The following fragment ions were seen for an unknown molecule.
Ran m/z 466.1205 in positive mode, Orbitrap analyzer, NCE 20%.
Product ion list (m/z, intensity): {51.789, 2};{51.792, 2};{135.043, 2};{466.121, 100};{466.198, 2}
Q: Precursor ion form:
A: [M+H]+
Q: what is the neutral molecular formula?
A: C29H20ClNO3
Q: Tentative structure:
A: C(=O)(O)c1cccc(CN2C(=O)C(=C(c3ccccc3)c3ccc(Cl)cc3)c3ccccc32)c1
